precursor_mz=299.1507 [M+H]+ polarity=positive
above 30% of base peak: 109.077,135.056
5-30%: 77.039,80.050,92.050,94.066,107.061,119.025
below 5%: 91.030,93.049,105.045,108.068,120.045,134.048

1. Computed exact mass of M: 298.1430
2. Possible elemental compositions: C9H18N10S (-0.8 ppm), C16H18N4O2 (+1.5 ppm), C8H22N6O4S (+3.7 ppm), C11H19ClN8 (+4.4 ppm), C11H18F4N4O (+5.9 ppm); 28 CHNOPSFCl formulas within 10 ppm
3. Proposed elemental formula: C16H18N4O2
4. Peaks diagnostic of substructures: 77.039 = phenyl
5. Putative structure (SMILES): Cc1cnccc1NC(=O)NCCC(=O)Nc1ccccc1
6. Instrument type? Bruker timsTOF Pro 2
7. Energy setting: 60 eV
8. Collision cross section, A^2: 173.8
